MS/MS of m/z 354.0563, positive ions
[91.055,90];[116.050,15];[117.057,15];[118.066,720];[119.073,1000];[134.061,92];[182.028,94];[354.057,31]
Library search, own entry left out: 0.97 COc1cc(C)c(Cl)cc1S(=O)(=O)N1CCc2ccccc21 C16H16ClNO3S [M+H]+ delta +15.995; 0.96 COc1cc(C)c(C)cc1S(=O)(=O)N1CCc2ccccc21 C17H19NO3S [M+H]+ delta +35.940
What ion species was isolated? [M+H]+
Formulas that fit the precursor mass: C16H16ClNO4S (+0.5 ppm), C12H9ClF5N5 (+6.7 ppm), C15H11N7S2 (-7.7 ppm); 121 CHNOPSFCl formulas within 10 ppm
What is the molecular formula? C16H16ClNO4S
Peak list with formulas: 182.028 C8H8NO2S+; 119.073 C8H9N+; 118.066 C8H8N+
Which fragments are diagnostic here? 91.055 = benzyl/tropylium
Annotation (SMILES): COc1cc(S(=O)(=O)N2CCc3ccccc32)c(OC)cc1Cl
Instrument: Bruker timsTOF Pro 2
Which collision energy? 20/40/60 eV combined
CCS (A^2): 177.8
